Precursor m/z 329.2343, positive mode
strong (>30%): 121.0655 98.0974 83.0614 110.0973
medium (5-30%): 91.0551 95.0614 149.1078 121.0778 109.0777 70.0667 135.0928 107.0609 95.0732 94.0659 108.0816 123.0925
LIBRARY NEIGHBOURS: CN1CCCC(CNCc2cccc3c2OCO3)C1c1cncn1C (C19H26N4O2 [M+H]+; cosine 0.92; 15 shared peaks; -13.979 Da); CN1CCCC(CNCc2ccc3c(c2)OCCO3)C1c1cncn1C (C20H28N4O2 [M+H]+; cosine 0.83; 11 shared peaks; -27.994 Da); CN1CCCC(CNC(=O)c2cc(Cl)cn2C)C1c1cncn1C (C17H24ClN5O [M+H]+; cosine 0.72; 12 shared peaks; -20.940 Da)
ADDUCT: [M+H]+
FORMULA: C19H28N4O
PRECURSOR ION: C19H29N4O+
DIAGNOSTIC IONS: 91.0551 = benzyl/tropylium
SMILES: COc1cccc(CNCC2CCCN(C)C2c2cncn2C)c1
NAME: [(3-methoxyphenyl)methyl]({[(2R,3S)-1-methyl-2-(1-methyl-1H-imidazol-5-yl)piperidin-3-yl]methyl})amine
INSTRUMENT: Bruker timsTOF Pro 2
COLLISION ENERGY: 60 eV
CCS: 175.6
